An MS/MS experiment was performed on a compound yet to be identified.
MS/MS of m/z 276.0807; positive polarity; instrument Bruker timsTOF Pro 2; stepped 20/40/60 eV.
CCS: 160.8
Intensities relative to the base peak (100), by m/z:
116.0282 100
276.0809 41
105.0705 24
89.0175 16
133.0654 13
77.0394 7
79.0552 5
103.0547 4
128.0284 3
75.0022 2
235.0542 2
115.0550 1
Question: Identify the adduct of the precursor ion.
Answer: [M+H]+
Question: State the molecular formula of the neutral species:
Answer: C13H13N3O2S
Question: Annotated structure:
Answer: s1nc(C)nc1NC(=O)C1COc2ccccc2C1
Question: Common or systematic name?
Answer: N-(3-methyl-1,2,4-thiadiazol-5-yl)-3,4-dihydro-2H-1-benzopyran-3-carboxamide
